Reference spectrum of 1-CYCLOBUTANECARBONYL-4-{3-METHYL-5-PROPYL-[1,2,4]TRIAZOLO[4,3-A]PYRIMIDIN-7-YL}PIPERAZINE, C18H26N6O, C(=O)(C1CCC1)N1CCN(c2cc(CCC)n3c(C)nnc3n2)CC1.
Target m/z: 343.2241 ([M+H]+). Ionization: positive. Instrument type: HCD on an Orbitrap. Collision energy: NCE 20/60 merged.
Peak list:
70.0650 [4](C4H8N+) 82.0650 [2](C5H8N+)
124.0756 [10](C7H10NO+) 152.1069 [3](C9H14NO+)
218.1402 [12](C11H16N5+) 261.1822 [22](C13H21N6+)
315.1928 [29](C16H23N6O+) 343.2238 [100](C18H27N6O+)
